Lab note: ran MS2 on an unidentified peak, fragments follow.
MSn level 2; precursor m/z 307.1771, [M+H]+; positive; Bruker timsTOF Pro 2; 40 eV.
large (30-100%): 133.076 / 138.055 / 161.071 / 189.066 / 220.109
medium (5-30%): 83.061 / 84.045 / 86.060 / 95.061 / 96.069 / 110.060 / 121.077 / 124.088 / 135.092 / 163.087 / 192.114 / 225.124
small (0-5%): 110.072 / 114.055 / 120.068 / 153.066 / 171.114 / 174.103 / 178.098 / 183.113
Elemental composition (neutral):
C15H22N4O3
Structure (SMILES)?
CN1C(=O)CCC(C(=O)N2CCCCO2)C1c1nccn1C
Identify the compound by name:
(5S,6S)-1-methyl-6-(1-methyl-1H-imidazol-2-yl)-5-(1,2-oxazinane-2-carbonyl)piperidin-2-one
